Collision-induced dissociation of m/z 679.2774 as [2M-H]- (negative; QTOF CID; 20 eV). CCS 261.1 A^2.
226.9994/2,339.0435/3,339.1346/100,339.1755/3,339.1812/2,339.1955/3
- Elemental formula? C19H20N2O4
